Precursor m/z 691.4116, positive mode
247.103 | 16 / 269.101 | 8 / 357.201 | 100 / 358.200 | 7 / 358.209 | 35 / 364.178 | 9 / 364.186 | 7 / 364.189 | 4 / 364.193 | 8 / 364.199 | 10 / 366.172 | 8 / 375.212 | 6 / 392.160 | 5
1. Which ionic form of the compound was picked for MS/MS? [2M+Na]+
2. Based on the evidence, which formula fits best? C16H26N6O2
3. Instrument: Bruker timsTOF Pro 2
4. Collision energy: 20 eV
5. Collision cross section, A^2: 253.2
